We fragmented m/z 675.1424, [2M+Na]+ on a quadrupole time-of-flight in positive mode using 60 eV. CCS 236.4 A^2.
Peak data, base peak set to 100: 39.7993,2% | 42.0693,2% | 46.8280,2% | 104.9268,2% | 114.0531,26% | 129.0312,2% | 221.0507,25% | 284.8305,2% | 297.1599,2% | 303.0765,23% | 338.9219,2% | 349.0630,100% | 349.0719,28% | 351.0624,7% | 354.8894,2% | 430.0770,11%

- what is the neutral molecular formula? C14H18N2O3S2
- Double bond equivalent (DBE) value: 7
- Any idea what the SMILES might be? n1oc(C)cc1CSCc1cccc(S(=O)(=O)N(C)C)c1
